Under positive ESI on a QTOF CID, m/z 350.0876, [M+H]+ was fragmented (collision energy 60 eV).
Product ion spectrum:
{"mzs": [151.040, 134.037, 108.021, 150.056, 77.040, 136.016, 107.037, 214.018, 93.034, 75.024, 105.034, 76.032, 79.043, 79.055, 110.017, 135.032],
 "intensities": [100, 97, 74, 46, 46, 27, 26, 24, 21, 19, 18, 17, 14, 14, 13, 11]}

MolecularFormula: C14H17F2NO5S
Propose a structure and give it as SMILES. COc1cc(S(=O)(=O)NCC2C(C)(C)C2(F)F)ccc1C(=O)O
Known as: 4-{[(2,2-difluoro-3,3-dimethylcyclopropyl)methyl]sulfamoyl}-2-methoxybenzoic acid
